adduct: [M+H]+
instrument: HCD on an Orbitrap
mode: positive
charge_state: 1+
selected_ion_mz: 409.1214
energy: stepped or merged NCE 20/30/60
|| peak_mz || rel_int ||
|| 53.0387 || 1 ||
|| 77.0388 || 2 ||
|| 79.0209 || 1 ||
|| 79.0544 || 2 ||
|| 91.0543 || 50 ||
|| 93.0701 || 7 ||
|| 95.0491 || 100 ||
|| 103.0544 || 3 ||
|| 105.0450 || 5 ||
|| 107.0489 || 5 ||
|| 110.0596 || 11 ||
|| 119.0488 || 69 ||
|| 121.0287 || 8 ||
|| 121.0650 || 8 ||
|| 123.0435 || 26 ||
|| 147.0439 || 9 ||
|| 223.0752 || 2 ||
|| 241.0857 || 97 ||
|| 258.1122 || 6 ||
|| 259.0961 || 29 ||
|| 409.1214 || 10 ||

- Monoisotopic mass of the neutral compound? 408.1144
- What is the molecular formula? C22H20N2O4S
- Note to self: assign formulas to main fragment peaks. 241.0857 C15H13O3+, 147.0439 C9H7O2+, 123.0435 C7H7O2+, 121.0650 C8H9O+, 119.0488 C8H7O+, 110.0596 C6H8NO+, 95.0491 C6H7O+, 91.0543 C7H7+
- Name: N-[(2-hydroxyphenyl)carbamothioyl]-2-(2-phenoxyethoxy)benzamide
- Give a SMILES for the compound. O=C(NC(=S)Nc1ccccc1O)c1ccccc1OCCOc1ccccc1
